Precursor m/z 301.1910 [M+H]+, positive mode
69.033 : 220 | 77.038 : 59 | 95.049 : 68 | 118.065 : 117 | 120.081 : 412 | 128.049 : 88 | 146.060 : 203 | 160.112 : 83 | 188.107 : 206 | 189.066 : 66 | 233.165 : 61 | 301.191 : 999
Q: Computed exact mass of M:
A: 300.1838
Q: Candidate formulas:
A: C18H24N2O2 (-0.2 ppm), C8H22F2N8O2 (+1.1 ppm), C15H28ClF3 (+1.9 ppm), C13H25ClN6 (+2.7 ppm); 11 CHNOPSFCl formulas within 5 ppm
Q: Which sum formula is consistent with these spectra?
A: C18H24N2O2
Q: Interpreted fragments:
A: 188.107 C12H14NO+; 160.112 C11H14N+; 146.060 C9H8NO+; 128.049 C9H6N+; 120.081 C8H10N+; 118.065 C8H8N+; 95.049 C6H7O+; 69.033 C4H5O+
Q: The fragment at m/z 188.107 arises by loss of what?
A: C6H11NO
Q: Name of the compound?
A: 1-CYCLOPROPANECARBONYL-N-(3-METHYLBUTYL)-2,3-DIHYDRO-1H-INDOLE-4-CARBOXAMIDE
Q: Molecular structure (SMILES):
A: CC(C)CCNC(=O)c1cccc2c1CCN2C(=O)C1CC1
Q: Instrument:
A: Orbitrap ID-X, MSn scans merged into one pseudo-MS2
Q: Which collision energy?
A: stepped or merged NCE 20/30/40/45/60
